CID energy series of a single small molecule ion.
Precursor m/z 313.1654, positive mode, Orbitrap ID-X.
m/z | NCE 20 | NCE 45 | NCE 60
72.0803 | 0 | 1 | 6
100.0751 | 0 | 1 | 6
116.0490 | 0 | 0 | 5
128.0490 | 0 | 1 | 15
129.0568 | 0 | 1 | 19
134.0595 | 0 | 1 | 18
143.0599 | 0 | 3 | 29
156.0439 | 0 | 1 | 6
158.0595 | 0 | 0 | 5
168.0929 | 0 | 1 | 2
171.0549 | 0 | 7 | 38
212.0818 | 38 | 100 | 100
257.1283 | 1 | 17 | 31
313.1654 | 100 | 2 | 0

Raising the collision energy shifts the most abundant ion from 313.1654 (C17H21N4O2+) to 212.0818 (C12H10N3O+).
Note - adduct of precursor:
[M+H]+
Fragment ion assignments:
212.0818 C12H10N3O+; 129.0568 C9H7N+; 128.0490 C9H6N+
What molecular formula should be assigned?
C17H20N4O2
Assigned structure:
CCN(CC)C(=O)Cn1ccc2ccc(-c3nnc(C)o3)cc21
